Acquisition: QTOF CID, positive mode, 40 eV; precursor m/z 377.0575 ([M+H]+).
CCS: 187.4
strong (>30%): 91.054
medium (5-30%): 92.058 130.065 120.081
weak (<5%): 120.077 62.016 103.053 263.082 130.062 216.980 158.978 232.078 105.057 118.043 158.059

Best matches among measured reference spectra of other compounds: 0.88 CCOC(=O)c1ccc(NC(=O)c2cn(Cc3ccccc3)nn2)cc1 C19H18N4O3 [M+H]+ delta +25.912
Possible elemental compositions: C20H15ClF2OS (+0.5 ppm), C13H23ClFO3PS2 (+0.9 ppm), C10H19Cl2F4N2O2P (+1.3 ppm), C17H14Cl2N4O2 (+2.2 ppm), C13H14F2N4O3S2 (+7.1 ppm); 195 CHNOPSFCl formulas within 10 ppm
Elemental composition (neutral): C17H14Cl2N4O2
PRECURSOR_FORMULA: C17H15Cl2N4O2+
Assign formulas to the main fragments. 91.054 C7H7+
Proposed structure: c1c(Cl)c(Cl)cc(OC)c1NC(=O)c1cn(Cc2ccccc2)nn1
Assigned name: 1-benzyl-N-(4,5-dichloro-2-methoxyphenyl)-1H-1,2,3-triazole-4-carboxamide
